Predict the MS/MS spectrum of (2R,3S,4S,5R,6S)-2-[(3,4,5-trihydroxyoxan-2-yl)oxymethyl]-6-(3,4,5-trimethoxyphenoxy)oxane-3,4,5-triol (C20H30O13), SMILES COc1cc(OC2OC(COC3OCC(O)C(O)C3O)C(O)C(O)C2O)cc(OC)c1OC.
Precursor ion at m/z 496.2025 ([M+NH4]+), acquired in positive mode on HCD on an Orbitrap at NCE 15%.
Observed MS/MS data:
185.081 100 C9H13O4+
281.102 33 C14H17O6+
209.081 25 C11H13O4+
227.092 24 C11H15O5+
317.123 20 C14H21O8+
347.134 13 C15H23O9+
299.113 12 C14H19O7+
133.050 8 C5H9O4+
311.113 8 C15H19O7+
115.039 7 C5H7O3+
251.092 3 C13H15O5+
197.081 2 C10H13O4+
